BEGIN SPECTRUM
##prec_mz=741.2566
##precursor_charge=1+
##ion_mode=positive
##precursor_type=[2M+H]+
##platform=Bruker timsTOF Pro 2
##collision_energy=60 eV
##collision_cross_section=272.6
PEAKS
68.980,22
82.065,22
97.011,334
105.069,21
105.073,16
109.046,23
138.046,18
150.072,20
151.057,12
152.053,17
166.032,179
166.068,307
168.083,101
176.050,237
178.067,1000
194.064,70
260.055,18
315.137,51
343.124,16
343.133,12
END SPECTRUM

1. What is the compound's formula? C19H19FN4OS
2. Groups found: amide, benzene ring, piperidine, thiophene, aryl fluoride
3. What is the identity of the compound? 1-[1-(4-fluoro-2-methylphenyl)-1H-1,2,3-triazole-4-carbonyl]-4-(thiophen-3-yl)piperidine
4. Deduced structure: Cc1cc(F)ccc1-n1cc(C(=O)N2CCC(c3ccsc3)CC2)nn1
